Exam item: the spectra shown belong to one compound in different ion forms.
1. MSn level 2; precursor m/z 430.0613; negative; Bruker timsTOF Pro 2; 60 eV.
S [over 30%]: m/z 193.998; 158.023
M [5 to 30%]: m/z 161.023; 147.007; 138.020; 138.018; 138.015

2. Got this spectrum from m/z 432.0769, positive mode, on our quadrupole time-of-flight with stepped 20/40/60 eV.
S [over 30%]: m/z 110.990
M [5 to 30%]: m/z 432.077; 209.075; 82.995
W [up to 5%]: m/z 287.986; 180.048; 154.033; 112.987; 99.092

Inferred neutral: 431.0686 from 430.0613 as [M-H]-; 431.0696 from 432.0769 as [M+H]+
Which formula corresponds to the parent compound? C18H17ClF3N3O2S
Note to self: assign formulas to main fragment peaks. from the [M+H]+ precursor, 154.033 C7H8NOS+, 110.990 C5H3OS+, 99.092 C5H11N2+, 82.995 C4H3S+
Write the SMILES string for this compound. c1cc(C(=O)N2CCN(CC(=O)Nc3cc(C(F)(F)F)ccc3Cl)CC2)cs1
